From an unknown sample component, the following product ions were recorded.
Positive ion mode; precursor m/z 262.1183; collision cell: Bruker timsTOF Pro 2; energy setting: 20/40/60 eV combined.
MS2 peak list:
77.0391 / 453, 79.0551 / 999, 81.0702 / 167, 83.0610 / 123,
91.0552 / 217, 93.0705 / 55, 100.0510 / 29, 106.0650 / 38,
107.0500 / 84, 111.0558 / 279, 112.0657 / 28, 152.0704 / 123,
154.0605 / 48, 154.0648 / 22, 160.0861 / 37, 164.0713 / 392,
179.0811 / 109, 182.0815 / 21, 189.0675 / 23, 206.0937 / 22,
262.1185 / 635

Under [M+H]+, neutral M equals 262.1183 - 1.0073 = 261.1110 Da.
Note: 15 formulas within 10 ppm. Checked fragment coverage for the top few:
C13H15N3O3 -1.2 ppm, 99%
C8H16ClN7O +2.1 ppm, 97%
C7H16N7O2P +2.7 ppm, 99%
C9H11N9O +9.1 ppm, 98%
Result: C13H15N3O3 (-1.2 ppm, RDBE 8). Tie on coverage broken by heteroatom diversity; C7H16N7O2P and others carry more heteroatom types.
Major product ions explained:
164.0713 C9H10NO2+, loss of C4H6N2O
111.0558 C5H7N2O+, loss of C8H9NO2
91.0552 C7H7+, loss of C6H9N3O3
79.0551 C6H7+, loss of C7H9N3O3
77.0391 C6H5+, loss of C7H11N3O3
Give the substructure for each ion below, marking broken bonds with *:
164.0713 *CN1C(=O)C2CC=CCC2C1=O
111.0558 *Cc1noc(CC)n1
79.0551 *C1CC=CCC1*
77.0391 *C1CC=CCC1*
The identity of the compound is c1(CN2C(=O)C3CC=CCC3C2=O)noc(CC)n1, formula C13H15N3O3.
